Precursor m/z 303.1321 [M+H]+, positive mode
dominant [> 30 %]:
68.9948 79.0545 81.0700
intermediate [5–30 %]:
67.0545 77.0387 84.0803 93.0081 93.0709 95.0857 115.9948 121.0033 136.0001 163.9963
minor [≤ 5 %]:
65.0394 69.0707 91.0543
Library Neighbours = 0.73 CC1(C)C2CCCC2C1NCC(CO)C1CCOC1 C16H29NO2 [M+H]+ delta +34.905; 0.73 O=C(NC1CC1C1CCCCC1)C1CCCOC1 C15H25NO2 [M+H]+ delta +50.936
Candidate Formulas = C14H17F3N2O2 (+2.0 ppm), C8H19FN4O7 (+3.5 ppm), C16H18N2O4 (-6.1 ppm), C11H18N4O6 (+7.2 ppm); 38 CHNOPSFCl formulas within 10 ppm
Formula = C14H17F3N2O2
Fragments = 115.9948 C4F2NO+; 81.0700 C6H9+; 79.0545 C6H7+; 77.0387 C6H5+; 68.9948 CF3+
Smiles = CC(C)C1N(C(=O)c2conc2C(F)(F)F)CC12CCC2
Name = 1-(propan-2-yl)-2-[3-(trifluoromethyl)-1,2-oxazole-4-carbonyl]-2-azaspiro[3.3]heptane
Instrument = Bruker timsTOF Pro 2
Collision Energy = 60 eV
Ccs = 160.9
